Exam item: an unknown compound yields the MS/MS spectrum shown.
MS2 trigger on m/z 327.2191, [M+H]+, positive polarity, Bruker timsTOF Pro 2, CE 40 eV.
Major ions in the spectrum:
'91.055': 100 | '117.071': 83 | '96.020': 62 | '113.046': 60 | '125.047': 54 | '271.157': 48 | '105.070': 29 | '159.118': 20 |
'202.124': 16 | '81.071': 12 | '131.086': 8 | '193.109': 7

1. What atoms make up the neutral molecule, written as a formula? C19H26N4O
2. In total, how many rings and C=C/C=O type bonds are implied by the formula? 9
3. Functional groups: amide; benzene ring; piperidine
4. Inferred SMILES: c1nc(C(=O)N2CCCC(C)(c3ccccc3)C2)nn1C(C)(C)C
